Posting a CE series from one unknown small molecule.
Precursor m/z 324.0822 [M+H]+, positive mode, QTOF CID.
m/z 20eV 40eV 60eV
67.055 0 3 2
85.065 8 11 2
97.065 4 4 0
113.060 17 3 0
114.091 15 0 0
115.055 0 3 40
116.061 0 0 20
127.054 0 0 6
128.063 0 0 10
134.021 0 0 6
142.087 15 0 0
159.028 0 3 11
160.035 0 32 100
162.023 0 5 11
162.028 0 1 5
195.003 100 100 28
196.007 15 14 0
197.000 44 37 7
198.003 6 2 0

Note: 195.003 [C10H8ClS+] is the top peak at low CE, replaced by 160.035 [C10H8S+] once the energy is high.
FRAGMENTS	195.003 C10H8ClS+, 160.035 C10H8S+, 159.028 C10H7S+, 142.087 C7H12NO2+, 114.091 C6H12NO+, 113.060 C6H9O2+, 85.065 C5H9O+
FORMULA	C16H18ClNO2S
SMILES	Cc1c(CNC(=O)C2CCOCC2)sc2ccc(Cl)cc12
